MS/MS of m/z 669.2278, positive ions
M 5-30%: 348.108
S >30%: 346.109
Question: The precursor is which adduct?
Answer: [2M+Na]+
Question: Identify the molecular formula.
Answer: C16H21NO4S
Question: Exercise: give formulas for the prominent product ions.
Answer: 346.109 C16H21NNaO4S+
Question: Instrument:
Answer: Bruker timsTOF Pro 2
Question: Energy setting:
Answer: 40 eV
Question: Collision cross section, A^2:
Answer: 252.7
